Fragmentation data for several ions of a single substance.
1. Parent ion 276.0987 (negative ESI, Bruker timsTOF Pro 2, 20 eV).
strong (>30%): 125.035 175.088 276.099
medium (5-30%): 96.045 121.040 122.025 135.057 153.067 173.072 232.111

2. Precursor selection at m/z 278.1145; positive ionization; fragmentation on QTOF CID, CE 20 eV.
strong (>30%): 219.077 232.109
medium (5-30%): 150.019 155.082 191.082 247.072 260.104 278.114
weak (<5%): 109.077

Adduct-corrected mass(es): 277.1060 from 276.0987 as [M-H]-, 277.1072 from 278.1145 as [M+H]+.
FORMULA: C13H15N3O4
FRAGMENTS: from the [M+H]+ precursor, 260.104 C13H14N3O3+; 232.109 C12H14N3O2+; 219.077 C11H11N2O3+; 155.082 C7H11N2O2+; 150.019 C7H4NO3+
SMILES: CNC(=O)C1CCCN1C(=O)c1ccc(C(=O)O)nc1
